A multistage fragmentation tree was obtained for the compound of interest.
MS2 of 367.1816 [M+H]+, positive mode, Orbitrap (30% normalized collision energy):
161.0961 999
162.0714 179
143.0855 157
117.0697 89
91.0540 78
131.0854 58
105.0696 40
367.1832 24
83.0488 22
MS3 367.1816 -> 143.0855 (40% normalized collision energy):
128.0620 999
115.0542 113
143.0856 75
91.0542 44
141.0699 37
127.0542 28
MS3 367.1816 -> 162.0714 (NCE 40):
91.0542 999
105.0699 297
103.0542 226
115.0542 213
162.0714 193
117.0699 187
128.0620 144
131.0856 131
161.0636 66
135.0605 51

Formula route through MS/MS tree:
C22H24FN2O2+ -(C11H13FN2O2)-> C11H11+
C22H24FN2O2+ -(C12H15NO2)-> C10H9FN+
Which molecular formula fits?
C22H23FN2O2
Report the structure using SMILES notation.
O=C(NCCc1c[nH]c2ccc(F)cc12)C1(c2ccccc2)CCOCC1
